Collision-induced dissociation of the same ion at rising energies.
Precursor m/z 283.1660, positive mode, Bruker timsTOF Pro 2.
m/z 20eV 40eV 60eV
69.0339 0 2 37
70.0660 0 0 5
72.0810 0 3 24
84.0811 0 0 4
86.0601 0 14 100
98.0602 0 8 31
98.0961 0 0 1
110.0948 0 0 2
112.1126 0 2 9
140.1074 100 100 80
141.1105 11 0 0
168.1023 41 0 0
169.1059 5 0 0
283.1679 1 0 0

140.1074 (C8H14NO+) is most intense at low collision energy but is overtaken by 86.0601 (C4H8NO+) at high collision energy.
Adduct: [M+H]+
Fragments: 168.1023 C9H14NO2+; 140.1074 C8H14NO+; 98.0602 C5H8NO+; 86.0601 C4H8NO+; 72.0810 C4H10N+; 69.0339 C4H5O+
Formula: C14H22N2O4
Smiles: O=C(C(C(C)C)N1CCCC1=O)N1CCC(C(=O)O)C1
